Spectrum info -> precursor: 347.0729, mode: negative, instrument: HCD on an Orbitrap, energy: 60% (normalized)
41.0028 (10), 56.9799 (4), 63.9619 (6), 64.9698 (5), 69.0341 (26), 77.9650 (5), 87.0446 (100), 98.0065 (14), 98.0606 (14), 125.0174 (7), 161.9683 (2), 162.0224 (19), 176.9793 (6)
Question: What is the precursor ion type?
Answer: [M-H]-
Question: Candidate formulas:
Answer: C21H13FO4 (+1.1 ppm), C16H23Cl2O2P (-3.1 ppm), C13H20N2O5S2 (-3.4 ppm); 57 CHNOPSFCl formulas within 5 ppm
Question: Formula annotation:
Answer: C13H20N2O5S2
Question: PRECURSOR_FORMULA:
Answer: C13H19N2O5S2-
Question: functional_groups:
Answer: carboxylic acid, alcohol, sulfonamide, piperidine, thiazole
Question: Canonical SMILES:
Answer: Cc1ncc(S(=O)(=O)N2CCC(O)(C(C)(C)C(=O)O)CC2)s1
